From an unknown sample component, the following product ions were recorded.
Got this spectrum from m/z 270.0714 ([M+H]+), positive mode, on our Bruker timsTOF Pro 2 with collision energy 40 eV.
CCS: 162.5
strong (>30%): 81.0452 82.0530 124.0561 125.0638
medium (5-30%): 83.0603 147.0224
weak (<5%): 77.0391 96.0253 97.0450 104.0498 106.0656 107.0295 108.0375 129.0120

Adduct [M+H]+ -> M = 270.0714 - 1.0073 = 269.0641 Da
Mass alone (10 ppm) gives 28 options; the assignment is C11H12FN3O2S, error +2.6 ppm, RDBE 7.
Observed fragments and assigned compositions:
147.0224 C4H7N2O2S+, loss of C7H6FN
124.0561 C7H7FN+, loss of C4H6N2O2S
83.0603 C4H7N2+, loss of C7H6FNO2S
82.0530 C4H6N2+, loss of C7H7FNO2S
81.0452 C4H5N2+, loss of C7H8FNO2S
We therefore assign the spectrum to Cc1cc(F)ccc1NS(=O)(=O)c1cnn(C)c1, a compound of formula C11H12FN3O2S.
